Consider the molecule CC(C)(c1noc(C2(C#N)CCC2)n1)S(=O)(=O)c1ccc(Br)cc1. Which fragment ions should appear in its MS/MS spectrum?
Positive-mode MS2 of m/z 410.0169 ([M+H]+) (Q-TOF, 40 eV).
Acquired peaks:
MZ	intensity
80.012	4
80.049	100
96.004	2
108.045	20
121.077	4
150.066	4
156.962	3
156.968	5
157.953	2
162.067	66
190.098	49
202.916	43
220.925	21
CCS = 186.4
